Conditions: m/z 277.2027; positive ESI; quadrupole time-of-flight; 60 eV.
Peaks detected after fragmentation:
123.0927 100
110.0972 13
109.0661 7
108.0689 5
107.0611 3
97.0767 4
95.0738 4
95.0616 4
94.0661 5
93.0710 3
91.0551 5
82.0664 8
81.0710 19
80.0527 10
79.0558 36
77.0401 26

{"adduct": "[M+H]+", "formula": "C15H24N4O", "groups": "amide; secondary amine; pyrazole", "smiles": "Cc1cc(CCNC(=O)C2NCC23CCCC3)nn1C", "name": "N-[2-(1,5-dimethyl-1H-pyrazol-3-yl)ethyl]-2-azaspiro[3.4]octane-1-carboxamide"}
